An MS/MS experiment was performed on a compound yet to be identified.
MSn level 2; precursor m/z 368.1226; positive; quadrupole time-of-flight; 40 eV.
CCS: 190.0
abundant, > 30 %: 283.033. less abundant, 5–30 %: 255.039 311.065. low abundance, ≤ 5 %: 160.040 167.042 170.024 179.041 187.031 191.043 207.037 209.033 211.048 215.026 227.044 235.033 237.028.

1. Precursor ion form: [M+H]+
2. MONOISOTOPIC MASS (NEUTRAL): 367.1144
3. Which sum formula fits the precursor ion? C17H17F3N3O3+
4. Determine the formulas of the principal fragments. 311.065 C14H10F3N2O3+; 283.033 C12H6F3N2O3+; 255.039 C11H6F3N2O2+; 237.028 C11H4F3N2O+
5. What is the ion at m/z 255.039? C11H6F3N2O2+
6. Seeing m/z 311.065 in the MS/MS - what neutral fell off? C3H7N
7. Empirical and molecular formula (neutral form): C17H16F3N3O3
8. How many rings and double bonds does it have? 10
9. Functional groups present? ester; amide; benzene ring; pyrazole; trifluoromethyl
10. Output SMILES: CCOC(=O)c1cnn(-c2ccc(C(=O)NC3CC3)cc2)c1C(F)(F)F
11. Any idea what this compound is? ethyl 1-[4-(cyclopropylcarbamoyl)phenyl]-5-(trifluoromethyl)-1H-pyrazole-4-carboxylate
